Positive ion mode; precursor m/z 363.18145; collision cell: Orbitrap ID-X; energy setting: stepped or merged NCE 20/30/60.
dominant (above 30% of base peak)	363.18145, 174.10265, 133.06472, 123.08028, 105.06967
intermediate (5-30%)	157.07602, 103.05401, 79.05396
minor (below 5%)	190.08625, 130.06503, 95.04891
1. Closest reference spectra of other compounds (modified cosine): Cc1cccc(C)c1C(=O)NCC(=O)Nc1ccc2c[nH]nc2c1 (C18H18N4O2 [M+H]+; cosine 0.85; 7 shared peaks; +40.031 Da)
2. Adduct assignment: [M+H]+
3. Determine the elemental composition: C21H22N4O2
4. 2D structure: Cc1cc(C)cc(C(=O)NCC(=O)NCc2ccccc2-n2ccnc2)c1
